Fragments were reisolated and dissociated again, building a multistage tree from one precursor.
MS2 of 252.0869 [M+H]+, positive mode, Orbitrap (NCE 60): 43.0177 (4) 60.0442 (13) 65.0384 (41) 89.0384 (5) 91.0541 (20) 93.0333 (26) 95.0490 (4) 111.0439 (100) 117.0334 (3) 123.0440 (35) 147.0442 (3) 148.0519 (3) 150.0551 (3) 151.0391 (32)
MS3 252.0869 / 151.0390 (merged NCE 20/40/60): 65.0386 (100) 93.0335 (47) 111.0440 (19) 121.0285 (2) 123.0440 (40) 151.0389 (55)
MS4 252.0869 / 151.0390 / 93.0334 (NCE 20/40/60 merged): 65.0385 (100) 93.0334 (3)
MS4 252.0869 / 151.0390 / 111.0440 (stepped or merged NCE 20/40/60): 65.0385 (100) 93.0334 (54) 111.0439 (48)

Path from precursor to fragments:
C12H14NO5+, minus C4H7NO2 gives C8H7O3+, minus C2H2O2 gives C6H5O+
C12H14NO5+, minus C4H7NO2 gives C8H7O3+, minus C2O gives C6H7O2+
Molecular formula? C12H13NO5
Give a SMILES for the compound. C(C(=O)O)C(NC(C)=O)c1ccc2c(c1)OCO2
